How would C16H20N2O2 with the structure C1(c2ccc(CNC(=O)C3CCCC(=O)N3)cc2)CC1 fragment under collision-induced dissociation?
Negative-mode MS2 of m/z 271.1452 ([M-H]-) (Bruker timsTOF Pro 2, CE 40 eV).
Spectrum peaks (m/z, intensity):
96.046 , 1.00 (C5H6NO-) / 117.070 , 0.66 (C9H9-) / 271.146 , 0.35 (C16H19N2O2-) / 98.061 , 0.21 (C5H8NO-) / 126.056 , 0.17 (C6H8NO2-) / 81.035 , 0.14 (C5H5O-) / 125.047 , 0.11 (C6H7NO2-) / 83.051 , 0.10 (C5H7O-) / 188.109 , 0.04 (C12H14NO-) / 92.049 , 0.03 (C6H6N-) / 174.093 , 0.03 (C11H12NO-)
Ion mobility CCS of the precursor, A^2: 175.9
